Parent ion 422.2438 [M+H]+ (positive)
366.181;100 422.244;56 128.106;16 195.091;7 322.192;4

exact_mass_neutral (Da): 421.2365
Write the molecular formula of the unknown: C25H31N3O3
Neutral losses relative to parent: C4H8 (butene) to 366.181; C5H8O2 (a Boc group, as isobutene + CO2) to 322.192
Note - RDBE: 12
What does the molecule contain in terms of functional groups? alcohol; carbamate; benzene ring; piperidine; imidazole
Elucidated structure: CC(C)(C)OC(=O)N1CCC(C(CO)n2c(-c3ccccc3)nc3ccccc32)CC1
Instrument: Orbitrap ID-X
Energy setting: NCE 20
